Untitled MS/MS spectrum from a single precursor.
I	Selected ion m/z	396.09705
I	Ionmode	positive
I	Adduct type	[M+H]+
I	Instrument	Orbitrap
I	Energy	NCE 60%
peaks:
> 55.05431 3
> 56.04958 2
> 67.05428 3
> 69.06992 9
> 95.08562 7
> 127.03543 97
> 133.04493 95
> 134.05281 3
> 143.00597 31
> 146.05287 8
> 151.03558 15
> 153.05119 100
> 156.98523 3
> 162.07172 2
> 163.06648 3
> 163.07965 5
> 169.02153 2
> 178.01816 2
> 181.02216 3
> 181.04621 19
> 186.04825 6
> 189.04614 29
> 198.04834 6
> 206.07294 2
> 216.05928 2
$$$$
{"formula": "C20H17ClF3NO2", "smiles": "O=C(NC1CCOC1c1ccc(Cl)c(F)c1)C1CC1c1c(F)cccc1F"}
